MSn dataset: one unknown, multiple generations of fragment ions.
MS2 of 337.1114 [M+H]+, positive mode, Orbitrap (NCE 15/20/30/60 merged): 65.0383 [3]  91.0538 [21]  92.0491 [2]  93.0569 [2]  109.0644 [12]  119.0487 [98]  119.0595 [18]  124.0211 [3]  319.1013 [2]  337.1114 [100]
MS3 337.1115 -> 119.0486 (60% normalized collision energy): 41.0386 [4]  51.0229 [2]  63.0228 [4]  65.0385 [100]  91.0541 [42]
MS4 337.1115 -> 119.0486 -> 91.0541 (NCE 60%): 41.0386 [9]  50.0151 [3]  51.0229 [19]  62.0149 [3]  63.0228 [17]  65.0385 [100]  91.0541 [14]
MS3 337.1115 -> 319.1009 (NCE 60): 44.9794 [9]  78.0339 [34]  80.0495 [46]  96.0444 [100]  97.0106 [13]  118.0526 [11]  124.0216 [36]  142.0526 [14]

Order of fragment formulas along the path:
C18H17N4OS+ -(C10H10N4S)-> C8H7O+ -(CO)-> C7H7+
C18H17N4OS+ -(H2O)-> C18H15N4S+
Which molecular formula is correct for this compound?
C18H16N4OS
SMILES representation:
Cc1ccc(C(=O)Nc2ccc(SCc3cccnc3)nn2)cc1
